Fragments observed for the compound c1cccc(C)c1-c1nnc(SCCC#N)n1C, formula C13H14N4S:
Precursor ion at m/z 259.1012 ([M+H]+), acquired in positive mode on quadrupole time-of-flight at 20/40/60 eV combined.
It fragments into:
m/z 89.0397 4; 91.0553 4; 106.0660 2; 116.0505 15; 118.0644 6; 132.0813 4; 133.0780 4; 147.0924 3; 206.0755 100; 259.1022 14
CCS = 156.3
